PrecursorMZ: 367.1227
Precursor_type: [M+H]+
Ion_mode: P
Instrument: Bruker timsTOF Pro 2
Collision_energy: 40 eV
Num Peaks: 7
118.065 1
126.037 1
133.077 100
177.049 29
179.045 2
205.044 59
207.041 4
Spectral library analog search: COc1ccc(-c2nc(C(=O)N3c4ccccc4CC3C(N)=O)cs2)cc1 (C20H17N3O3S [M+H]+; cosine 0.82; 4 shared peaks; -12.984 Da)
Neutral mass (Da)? 366.1150
Possible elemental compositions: C19H24ClO3P (+0.7 ppm), C19H18N4O2S (+1.0 ppm), C11H19F5N4O2S (+1.5 ppm), C18H23Cl2F3 (+6.9 ppm); 124 CHNOPSFCl formulas within 10 ppm
Anyone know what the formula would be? C19H18N4O2S
Please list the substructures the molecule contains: amide, benzene ring, thiazole
Predicted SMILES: Cc1ccc(-c2nc(C(=O)N3c4ccccc4CC3C(N)=O)cs2)n1C
What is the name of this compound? (2S)-1-[2-(1,5-dimethyl-1H-pyrrol-2-yl)-1,3-thiazole-4-carbonyl]-2,3-dihydro-1H-indole-2-carboxamide
